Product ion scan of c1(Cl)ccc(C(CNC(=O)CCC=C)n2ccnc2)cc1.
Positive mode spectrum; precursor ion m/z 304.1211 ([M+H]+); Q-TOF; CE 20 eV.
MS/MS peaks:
69.045 8
83.050 2
154.043 98
236.084 100
CCS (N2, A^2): 173.7
